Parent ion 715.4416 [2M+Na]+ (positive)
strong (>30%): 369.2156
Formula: C20H30N2O3
Instrument: Bruker timsTOF Pro 2
Collision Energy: 20 eV
Ccs: 262.9
